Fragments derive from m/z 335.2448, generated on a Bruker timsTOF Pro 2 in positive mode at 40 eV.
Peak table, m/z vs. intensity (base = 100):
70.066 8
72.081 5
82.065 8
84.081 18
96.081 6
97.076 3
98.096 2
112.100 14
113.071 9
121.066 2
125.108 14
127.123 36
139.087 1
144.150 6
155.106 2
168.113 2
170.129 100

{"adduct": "[M+H]+", "formula": "C18H30N4O2", "smiles": "Cc1cccc(OCC(C)NC(=O)NCC2CN(C)CCN2C)c1"}
